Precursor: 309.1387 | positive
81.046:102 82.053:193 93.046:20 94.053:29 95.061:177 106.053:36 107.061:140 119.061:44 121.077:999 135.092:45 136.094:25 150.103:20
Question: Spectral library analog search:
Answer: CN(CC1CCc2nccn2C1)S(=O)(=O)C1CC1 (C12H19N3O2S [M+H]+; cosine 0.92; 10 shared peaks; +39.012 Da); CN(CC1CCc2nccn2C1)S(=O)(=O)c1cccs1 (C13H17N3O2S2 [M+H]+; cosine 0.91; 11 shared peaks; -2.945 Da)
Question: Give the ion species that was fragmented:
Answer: [M+H]+
Question: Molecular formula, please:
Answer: C14H20N4O2S
Question: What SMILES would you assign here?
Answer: c12nccn1CC(CN(C)S(=O)(=O)CC1(C#N)CC1)CC2
Question: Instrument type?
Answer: Bruker timsTOF Pro 2
Question: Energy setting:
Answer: 60 eV
Question: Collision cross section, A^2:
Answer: 165.0
